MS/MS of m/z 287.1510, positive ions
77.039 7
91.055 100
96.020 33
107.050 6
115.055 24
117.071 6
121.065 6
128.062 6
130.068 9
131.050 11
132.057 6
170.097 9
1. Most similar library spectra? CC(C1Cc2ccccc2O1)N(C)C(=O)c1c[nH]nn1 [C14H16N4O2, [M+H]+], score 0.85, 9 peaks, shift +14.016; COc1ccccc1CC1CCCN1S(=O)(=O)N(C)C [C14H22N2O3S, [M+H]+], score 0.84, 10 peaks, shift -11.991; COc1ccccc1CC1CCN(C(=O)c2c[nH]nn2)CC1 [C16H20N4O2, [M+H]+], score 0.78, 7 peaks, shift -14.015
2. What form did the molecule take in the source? [M+H]+
3. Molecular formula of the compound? C15H18N4O2
4. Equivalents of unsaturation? 9
5. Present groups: amide; methoxy; benzene ring; pyrrolidine
6. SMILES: COc1ccccc1CC1CCCN1C(=O)c1c[nH]nn1
7. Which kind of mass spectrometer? Bruker timsTOF Pro 2
8. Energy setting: 60 eV
